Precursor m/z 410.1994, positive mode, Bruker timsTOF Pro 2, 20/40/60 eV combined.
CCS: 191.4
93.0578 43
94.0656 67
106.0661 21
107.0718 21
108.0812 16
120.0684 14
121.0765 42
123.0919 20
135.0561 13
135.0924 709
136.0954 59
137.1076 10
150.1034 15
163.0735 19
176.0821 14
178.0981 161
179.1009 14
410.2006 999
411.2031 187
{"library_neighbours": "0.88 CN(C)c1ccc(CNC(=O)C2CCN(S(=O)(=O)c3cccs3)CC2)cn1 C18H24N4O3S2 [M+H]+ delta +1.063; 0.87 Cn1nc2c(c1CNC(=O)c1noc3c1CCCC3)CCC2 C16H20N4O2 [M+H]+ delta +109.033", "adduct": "[M+H]+", "formula": "C22H24FN5O2", "fragments": "121.0765 C7H9N2+, 94.0656 C6H8N+", "groups": "amide, benzene ring, pyridine, pyrazole, aryl fluoride", "name": "(2S,3S)-N-{[6-(dimethylamino)pyridin-3-yl]methyl}-2-[1-(2-fluorophenyl)-1H-pyrazol-4-yl]oxolane-3-carboxamide", "smiles": "c1cc(N(C)C)ncc1CNC(=O)C1CCOC1c1cnn(-c2ccccc2F)c1"}
